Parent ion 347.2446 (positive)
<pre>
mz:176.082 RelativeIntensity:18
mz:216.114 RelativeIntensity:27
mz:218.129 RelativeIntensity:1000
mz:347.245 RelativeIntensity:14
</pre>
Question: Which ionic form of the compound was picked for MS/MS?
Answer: [M+H]+
Question: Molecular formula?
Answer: C19H30N4O2
Question: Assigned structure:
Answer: CCC1(C)CN(C(=O)NCc2cc(C)nc(N3CCCC3)c2)CCO1
Question: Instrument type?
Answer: Orbitrap ID-X
Question: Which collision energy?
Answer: 45% (normalized)
